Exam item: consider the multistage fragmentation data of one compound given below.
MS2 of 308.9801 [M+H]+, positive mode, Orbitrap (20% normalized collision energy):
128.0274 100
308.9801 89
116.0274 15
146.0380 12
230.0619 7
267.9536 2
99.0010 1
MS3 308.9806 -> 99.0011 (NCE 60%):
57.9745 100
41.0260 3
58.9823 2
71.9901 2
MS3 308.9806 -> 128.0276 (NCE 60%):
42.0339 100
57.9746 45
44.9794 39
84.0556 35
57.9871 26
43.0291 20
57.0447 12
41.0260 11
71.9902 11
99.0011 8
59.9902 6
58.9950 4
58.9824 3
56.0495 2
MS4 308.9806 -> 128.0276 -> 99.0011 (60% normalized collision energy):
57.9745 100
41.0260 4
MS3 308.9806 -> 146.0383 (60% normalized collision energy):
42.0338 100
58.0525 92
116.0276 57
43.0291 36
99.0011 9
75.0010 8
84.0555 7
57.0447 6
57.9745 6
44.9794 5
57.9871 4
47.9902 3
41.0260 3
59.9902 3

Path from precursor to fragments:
C11H10BrN4S+ -(C8H7BrN2)-> C3H3N2S+
C11H10BrN4S+ -(C7H4BrN)-> C4H6N3S+ -(CH3N)-> C3H3N2S+
FORMULA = C11H9BrN4S
CLASS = Thioethers / Aryl thioethers
NAME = 6-(4-bromophenyl)-3-methyl-7H-[1,2,4]triazolo[3,4-b][1,3,4]thiadiazine
SMILES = Cc1nnc2n1N=C(c1ccc(Br)cc1)CS2
